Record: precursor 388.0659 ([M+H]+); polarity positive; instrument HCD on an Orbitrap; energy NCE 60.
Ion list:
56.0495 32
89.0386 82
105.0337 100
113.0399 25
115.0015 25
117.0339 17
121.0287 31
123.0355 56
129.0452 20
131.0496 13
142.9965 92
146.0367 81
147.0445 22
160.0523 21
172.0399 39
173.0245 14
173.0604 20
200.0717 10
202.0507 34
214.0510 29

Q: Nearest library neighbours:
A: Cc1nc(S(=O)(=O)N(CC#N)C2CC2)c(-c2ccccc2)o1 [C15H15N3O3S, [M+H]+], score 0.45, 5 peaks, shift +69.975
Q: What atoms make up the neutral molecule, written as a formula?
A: C19H14FNO5S
Q: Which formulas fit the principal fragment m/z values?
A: 147.0445 C9H7O2+, 146.0367 C9H6O2+, 142.9965 C6H4FOS+, 115.0015 C5H4FS+, 56.0495 C3H6N+
Q: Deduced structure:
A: O=C(c1cc(=O)c2ccccc2o1)N1CC(S(=O)(=O)c2ccc(F)cc2)C1
